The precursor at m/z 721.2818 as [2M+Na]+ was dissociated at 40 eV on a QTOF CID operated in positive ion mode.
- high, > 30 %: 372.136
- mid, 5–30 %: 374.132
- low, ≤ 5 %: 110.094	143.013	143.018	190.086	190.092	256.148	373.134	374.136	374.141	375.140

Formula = C17H23N3O3S
Smiles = Cc1ccc(-c2noc(CN(C(C)CS(C)(=O)=O)C3CC3)n2)cc1
